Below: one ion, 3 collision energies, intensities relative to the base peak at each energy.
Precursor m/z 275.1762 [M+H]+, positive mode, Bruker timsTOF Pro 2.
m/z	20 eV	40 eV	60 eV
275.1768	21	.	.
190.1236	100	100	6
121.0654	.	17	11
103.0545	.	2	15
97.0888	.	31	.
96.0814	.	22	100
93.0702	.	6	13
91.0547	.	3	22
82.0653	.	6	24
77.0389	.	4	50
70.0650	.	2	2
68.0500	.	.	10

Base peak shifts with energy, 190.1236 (C12H16NO+) first, then 96.0814 (C6H10N+) at the top of the ramp.
Identify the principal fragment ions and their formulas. 190.1236 C12H16NO+, 121.0654 C8H9O+, 103.0545 C8H7+, 97.0888 C6H11N+, 96.0814 C6H10N+, 93.0702 C7H9+, 91.0547 C7H7+, 82.0653 C5H8N+. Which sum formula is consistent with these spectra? C16H22N2O2. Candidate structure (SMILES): O=C(NC1CC1)C1CCCN1CCOc1ccccc1. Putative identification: N-cyclopropyl-1-(2-phenoxyethyl)pyrrolidine-2-carboxamide.
